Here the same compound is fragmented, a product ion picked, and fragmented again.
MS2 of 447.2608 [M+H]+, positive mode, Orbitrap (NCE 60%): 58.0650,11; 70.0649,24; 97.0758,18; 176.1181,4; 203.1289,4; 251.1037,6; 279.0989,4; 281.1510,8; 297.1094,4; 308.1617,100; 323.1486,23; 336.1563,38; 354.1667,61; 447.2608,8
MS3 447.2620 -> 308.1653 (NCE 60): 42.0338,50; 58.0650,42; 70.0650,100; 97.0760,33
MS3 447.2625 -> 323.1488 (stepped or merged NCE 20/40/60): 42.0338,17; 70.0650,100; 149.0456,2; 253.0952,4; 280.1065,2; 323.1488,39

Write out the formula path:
C24H31N8O+ -(C8H14N)-> C16H17N7O+
What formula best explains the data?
C24H30N8O
Can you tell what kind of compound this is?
Organoheterocyclic compounds > Diazinanes > Piperazines
What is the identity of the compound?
Trilaciclib
Give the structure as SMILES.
CN1CCN(c2ccc(Nc3ncc4cc5n(c4n3)C3(CCCCC3)CNC5=O)nc2)CC1
